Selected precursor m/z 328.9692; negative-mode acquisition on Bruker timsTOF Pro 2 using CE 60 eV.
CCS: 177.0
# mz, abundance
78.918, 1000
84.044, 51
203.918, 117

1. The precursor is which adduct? [M-H]-
2. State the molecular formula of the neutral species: C12H12BrClN2O2
3. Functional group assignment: amide, lactam, benzene ring, aryl chloride, aryl bromide
4. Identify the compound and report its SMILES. C1(=O)CC(C(=O)Nc2ccc(Br)c(Cl)c2)CN1C
5. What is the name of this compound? N-(4-bromo-3-chlorophenyl)-1-methyl-5-oxopyrrolidine-3-carboxamide
